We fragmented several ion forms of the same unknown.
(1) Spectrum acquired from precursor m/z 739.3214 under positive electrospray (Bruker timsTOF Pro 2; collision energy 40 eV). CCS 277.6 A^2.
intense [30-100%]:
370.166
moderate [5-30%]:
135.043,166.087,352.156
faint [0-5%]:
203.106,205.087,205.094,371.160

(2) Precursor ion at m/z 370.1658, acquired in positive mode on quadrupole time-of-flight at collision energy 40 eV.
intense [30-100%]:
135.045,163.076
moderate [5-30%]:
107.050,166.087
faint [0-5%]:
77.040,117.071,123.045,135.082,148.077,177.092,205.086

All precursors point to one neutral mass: 369.1571 from 739.3214 as [2M+H]+; 369.1585 from 370.1658 as [M+H]+.
1. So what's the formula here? C21H23NO5
2. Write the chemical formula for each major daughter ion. from the [M+H]+ precursor, 166.087 C9H12NO2+; 163.076 C10H11O2+; 135.045 C8H7O2+; 117.071 C9H9+; 107.050 C7H7O+
3. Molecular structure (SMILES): CN(Cc1ccc(C(=O)O)cc1)C(=O)CCc1ccc2c(c1)OCCCO2
